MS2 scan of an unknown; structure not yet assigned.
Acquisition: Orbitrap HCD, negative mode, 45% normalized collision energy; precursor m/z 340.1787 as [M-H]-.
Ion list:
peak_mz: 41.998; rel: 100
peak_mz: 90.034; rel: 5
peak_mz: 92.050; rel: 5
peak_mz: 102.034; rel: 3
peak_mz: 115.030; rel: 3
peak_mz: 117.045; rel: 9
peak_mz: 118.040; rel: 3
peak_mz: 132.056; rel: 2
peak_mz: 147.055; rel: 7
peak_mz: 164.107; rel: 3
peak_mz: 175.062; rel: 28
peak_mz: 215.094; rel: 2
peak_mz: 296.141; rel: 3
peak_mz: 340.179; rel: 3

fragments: 175.062 C8H7N4O-, 117.045 C7H5N2-, 41.998 CNO-
diagnostic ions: 41.998 = cyanate
formula: C18H23N5O2
smiles: Cn1nnc2cc(C(=O)NC3CC(=O)N(C4CCCCC4)C3)ccc21
